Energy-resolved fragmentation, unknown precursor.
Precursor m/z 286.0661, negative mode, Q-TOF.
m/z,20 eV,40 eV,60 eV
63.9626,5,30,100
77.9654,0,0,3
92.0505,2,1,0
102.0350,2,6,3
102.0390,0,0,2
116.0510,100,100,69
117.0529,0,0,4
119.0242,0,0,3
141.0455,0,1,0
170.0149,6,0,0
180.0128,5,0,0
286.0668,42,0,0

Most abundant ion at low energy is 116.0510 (C8H6N-); at high energy it is 63.9626 (O2S-).
1. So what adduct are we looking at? [M-H]-
2. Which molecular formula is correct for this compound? C14H13N3O2S
3. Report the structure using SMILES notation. N#Cc1ccc(CS(=O)(=O)NCc2cccnc2)cc1
